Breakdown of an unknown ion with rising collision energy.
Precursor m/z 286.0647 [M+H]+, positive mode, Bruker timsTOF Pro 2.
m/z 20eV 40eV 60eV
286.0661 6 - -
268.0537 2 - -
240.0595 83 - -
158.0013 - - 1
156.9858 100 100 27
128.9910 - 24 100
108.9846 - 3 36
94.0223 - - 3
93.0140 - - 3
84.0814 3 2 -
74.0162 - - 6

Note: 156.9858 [C7H3ClFO+] is the top peak at low CE, replaced by 128.9910 [C6H3ClF+] once the energy is high.
Fragments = 240.0595 C12H12ClFNO+, 156.9858 C7H3ClFO+, 128.9910 C6H3ClF+
Formula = C13H13ClFNO3
Smiles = O=C(O)C1CCCCN1C(=O)c1cccc(F)c1Cl
Name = (2R)-1-(2-chloro-3-fluorobenzoyl)piperidine-2-carboxylic acid
